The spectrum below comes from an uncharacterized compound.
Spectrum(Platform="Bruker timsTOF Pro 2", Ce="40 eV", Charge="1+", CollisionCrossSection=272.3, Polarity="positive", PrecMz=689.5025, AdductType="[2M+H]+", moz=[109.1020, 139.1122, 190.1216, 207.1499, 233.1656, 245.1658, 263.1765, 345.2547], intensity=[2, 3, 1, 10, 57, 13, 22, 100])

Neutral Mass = 344.2464
Precursor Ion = C42H65N4O4+
Formula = C21H32N2O2
Groups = amide, secondary amine, benzene ring
Name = N-(butan-2-yl)-3-[({6-oxaspiro[4.5]decan-9-yl}amino)methyl]benzamide
Smiles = CCC(C)NC(=O)c1cccc(CNC2CCOC3(CCCC3)C2)c1
